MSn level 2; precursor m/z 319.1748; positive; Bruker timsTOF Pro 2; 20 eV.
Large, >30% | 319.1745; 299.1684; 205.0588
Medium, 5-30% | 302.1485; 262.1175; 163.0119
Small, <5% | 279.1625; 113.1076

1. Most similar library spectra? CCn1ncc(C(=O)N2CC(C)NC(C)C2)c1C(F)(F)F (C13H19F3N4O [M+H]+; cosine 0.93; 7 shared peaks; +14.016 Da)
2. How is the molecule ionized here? [M+H]+
3. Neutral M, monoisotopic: 318.1667
4. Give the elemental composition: C14H21F3N4O
5. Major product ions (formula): 299.1684 C14H21F2N4O+, 262.1175 C11H15F3N3O+, 205.0588 C8H8F3N2O+
6. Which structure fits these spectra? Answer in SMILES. CC1CN(C(=O)c2cnn(C(C)C)c2C(F)(F)F)CC(C)N1
